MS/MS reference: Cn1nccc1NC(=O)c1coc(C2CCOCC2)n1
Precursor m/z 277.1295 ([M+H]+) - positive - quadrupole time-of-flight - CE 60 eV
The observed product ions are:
124.051;100%
122.061;14%
120.046;10%
106.066;8%
98.072;9%
96.056;30%
96.045;8%
94.066;15%
93.058;9%
80.050;10%
79.055;8%
77.039;15%
CCS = 171.0
